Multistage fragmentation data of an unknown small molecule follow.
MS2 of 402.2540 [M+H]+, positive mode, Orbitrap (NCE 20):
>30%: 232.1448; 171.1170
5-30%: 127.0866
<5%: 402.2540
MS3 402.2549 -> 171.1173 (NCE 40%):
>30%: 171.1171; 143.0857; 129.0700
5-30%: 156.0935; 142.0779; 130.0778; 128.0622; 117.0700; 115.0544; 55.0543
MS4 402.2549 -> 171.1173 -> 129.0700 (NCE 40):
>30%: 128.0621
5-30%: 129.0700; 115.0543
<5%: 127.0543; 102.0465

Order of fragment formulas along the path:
C26H32N3O+ -(C13H17N3O)-> C13H15+ -(C3H6)-> C10H9+
Write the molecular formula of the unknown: C26H31N3O. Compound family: Organoheterocyclic compounds > Azolidines > Imidazolidines. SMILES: O=C1NCN(c2ccccc2)C12CCN(C1CCC3CCCc4cccc1c43)CC2.
